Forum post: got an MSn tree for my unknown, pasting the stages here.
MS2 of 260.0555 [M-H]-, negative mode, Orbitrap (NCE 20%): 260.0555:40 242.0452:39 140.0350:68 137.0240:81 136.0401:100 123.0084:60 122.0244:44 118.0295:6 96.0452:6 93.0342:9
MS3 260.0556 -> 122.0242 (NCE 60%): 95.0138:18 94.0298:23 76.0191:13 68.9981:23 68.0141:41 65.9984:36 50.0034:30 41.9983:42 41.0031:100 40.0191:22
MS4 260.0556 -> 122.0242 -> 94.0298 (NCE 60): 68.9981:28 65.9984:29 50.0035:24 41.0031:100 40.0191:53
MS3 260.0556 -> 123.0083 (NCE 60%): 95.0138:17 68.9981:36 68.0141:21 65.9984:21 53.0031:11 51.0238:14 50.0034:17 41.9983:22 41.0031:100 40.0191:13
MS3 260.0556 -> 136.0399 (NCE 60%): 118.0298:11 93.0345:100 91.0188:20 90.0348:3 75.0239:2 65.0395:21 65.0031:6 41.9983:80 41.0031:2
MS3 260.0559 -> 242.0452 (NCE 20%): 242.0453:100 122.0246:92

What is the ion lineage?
C13H10NO5- -(C7H6O3)-> C6H4NO2- -(CO)-> C5H4NO-
C13H10NO5- -(C7H7NO2)-> C6H3O3-
C13H10NO5- -(C6H4O3)-> C7H6NO2-
C13H10NO5- -(H2O)-> C13H8NO4-
Question: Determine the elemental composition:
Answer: C13H11NO5
Question: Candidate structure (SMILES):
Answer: O1C2C(=O)C=C(NC(=O)c3ccccc3O)C(O)C12
Question: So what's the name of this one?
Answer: (+)-DHMEQ
